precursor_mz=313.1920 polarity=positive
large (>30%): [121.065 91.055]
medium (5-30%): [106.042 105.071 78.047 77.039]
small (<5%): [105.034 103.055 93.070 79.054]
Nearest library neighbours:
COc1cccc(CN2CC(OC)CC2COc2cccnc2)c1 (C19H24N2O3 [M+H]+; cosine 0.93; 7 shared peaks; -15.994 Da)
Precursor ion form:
[M+H]+
What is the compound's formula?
C19H24N2O2
Structure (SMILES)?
COc1cccc(CN(C)CC(=O)NC(C)c2ccccc2)c1
MS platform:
Bruker timsTOF Pro 2
CE:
60 eV
CCS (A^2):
178.6
